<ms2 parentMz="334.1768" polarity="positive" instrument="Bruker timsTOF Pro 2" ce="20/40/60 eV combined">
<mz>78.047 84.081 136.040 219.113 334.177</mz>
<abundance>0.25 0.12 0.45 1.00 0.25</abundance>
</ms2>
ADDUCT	[M+H]+
FORMULA	C17H23N3O4
DIAGNOSTIC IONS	84.081 = tetrahydropyridinium (piperidine type)
NAME	4-{1-[(2-nitrophenyl)methyl]piperidine-2-carbonyl}morpholine
SMILES	c1ccc(CN2CCCCC2C(=O)N2CCOCC2)c([N+](=O)[O-])c1
